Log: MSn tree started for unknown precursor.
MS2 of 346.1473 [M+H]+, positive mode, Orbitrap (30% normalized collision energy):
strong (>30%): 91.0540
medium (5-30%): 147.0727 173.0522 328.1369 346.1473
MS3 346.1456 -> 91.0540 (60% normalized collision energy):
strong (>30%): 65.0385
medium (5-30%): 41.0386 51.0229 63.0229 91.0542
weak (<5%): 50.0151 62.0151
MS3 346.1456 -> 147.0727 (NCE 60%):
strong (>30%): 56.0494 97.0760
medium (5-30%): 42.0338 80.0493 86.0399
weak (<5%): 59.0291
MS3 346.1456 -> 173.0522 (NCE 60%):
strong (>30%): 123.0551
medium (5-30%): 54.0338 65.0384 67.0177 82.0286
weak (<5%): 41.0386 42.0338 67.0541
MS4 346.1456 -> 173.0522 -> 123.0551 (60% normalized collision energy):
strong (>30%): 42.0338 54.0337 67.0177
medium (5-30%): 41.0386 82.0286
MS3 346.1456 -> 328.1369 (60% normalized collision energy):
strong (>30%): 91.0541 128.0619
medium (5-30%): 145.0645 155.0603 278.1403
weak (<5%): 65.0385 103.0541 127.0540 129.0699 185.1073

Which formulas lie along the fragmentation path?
C17H18F2N5O+ -(C10H11F2N5O)-> C7H7+
C17H18F2N5O+ -(C11H9N3O)-> C6H9F2N2+
C17H18F2N5O+ -(C10H11N3)-> C7H7F2N2O+ -(CF2)-> C6H7N2O+
C17H18F2N5O+ -(H2O)-> C17H16F2N5+
Q: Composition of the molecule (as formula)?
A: C17H17F2N5O
Q: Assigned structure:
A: n1c(C)c(C(=O)Nc2ccn(Cc3ccccc3)n2)c(C)n1C(F)F
